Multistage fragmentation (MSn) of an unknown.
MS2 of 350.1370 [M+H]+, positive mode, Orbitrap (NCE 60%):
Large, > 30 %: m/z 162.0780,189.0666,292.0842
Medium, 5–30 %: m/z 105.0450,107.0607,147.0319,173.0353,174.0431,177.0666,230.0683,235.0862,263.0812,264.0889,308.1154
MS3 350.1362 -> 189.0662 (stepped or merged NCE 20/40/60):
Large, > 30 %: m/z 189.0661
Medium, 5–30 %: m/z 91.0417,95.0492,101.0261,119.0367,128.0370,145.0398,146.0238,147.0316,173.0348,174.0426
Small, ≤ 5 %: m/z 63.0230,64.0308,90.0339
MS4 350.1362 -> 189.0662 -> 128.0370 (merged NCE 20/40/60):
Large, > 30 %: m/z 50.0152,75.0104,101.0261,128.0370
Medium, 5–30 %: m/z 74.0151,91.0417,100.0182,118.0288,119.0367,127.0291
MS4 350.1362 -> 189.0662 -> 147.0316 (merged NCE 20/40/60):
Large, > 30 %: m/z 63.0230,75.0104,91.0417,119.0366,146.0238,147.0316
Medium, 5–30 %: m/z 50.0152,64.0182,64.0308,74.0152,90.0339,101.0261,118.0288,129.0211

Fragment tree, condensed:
C17H16N7O2+ -(C7H7N5)-> C10H9N2O2+ -(C2H5O2)-> C8H4N2+
C17H16N7O2+ -(C7H7N5)-> C10H9N2O2+ -(C2H4N)-> C8H5NO2+
1. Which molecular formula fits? C17H15N7O2
2. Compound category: Diazanaphthalenes / Benzodiazines
3. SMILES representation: COc1cc2ncnc(-n3nc(-c4ccccn4)nc3N)c2cc1OC
